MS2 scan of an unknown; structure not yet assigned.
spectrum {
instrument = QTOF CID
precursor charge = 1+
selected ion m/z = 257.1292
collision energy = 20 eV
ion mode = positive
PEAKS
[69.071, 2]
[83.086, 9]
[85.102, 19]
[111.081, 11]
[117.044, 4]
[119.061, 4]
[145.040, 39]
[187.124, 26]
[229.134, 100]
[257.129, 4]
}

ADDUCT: [M+H-H2O]+
NEUTRAL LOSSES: CO (carbon monoxide) to 229.134
FORMULA: C15H18N2O3
RDBE: 8
GROUPS: carboxylic acid, amide, nitrile, benzene ring
SMILES: CCC(CC)(CC(=O)Nc1cccc(C#N)c1)C(=O)O
NAME: 3-[(3-cyanophenyl)carbamoyl]-2,2-diethylpropanoic acid
